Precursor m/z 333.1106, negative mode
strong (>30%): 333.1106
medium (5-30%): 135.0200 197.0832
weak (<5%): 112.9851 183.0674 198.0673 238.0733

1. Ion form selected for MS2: [M-H]-
2. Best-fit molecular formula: C17H14N6O2
3. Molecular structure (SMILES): Cn1nc(-c2ccccc2)c2c(NC(=O)c3cncc(O)c3)[nH]nc21
4. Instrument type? Orbitrap ID-X
5. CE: NCE 20
